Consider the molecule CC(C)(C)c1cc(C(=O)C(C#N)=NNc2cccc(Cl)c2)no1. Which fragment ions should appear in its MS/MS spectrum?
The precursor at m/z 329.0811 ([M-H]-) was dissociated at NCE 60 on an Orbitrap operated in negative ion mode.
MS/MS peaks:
strong (>30%): 124.077
medium (5-30%): 65.998 115.030 151.007
weak (<5%): 67.006 68.014 126.011
